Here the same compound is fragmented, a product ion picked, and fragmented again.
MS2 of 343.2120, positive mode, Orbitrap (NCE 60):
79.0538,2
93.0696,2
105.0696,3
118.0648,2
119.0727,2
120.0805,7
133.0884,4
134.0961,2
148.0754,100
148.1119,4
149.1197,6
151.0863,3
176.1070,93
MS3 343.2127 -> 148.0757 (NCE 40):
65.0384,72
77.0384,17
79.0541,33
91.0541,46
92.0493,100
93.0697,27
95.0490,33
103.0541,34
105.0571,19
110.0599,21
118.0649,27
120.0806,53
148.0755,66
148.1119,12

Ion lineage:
C19H27N4O2+ -(C10H17N3O)-> C9H10NO+
So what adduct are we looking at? [M+H]+. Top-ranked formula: C19H26N4O2. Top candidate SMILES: CCN(CC)c1ccc(C(=O)N2CCC(c3cc(N)on3)CC2)cc1. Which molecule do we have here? 3-{1-[4-(DIETHYLAMINO)BENZOYL]PIPERIDIN-4-YL}-1,2-OXAZOL-5-AMINE.
